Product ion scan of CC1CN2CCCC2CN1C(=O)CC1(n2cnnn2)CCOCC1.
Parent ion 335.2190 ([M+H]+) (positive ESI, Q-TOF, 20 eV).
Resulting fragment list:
DOMINANT | 265.192 [C15H25N2O2+]; 335.219 [C16H27N6O2+]
INTERMEDIATE | 141.139 [C8H17N2+]; 167.119 [C9H15N2O+]; 235.181 [C14H23N2O+]; 247.181 [C15H23N2O+]
